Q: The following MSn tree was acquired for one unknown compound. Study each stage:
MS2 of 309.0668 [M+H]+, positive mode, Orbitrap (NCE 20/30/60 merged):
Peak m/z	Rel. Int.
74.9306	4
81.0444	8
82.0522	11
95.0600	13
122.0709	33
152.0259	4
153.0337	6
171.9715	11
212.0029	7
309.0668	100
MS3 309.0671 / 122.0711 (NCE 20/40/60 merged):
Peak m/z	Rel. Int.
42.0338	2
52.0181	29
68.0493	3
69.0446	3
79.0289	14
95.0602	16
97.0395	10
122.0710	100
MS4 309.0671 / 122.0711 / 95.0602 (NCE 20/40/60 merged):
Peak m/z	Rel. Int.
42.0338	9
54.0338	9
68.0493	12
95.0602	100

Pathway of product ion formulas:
C14H15Cl2N4+, minus C8H7Cl2N gives C6H8N3+, minus CHN gives C5H7N2+
Empirical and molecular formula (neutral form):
C14H14Cl2N4
Report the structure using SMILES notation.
Clc1ccc(N2CCN(c3cnccn3)CC2)cc1Cl
